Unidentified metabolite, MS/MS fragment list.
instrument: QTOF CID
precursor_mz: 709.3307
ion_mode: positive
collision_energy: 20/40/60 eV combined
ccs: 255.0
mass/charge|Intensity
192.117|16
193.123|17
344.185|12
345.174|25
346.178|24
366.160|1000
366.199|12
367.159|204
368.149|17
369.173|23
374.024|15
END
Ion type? [2M+Na]+. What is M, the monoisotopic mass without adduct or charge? 343.1696. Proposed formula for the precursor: C38H44F2N6NaO4+. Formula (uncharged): C19H22FN3O2. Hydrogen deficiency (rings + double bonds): 10. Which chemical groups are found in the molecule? amide; aniline nitrogen; benzene ring; pyridine; piperidine; aryl fluoride. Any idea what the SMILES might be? Cc1cc(F)ccc1N1CCCC(NC(=O)c2ccn(C)c(=O)c2)C1.
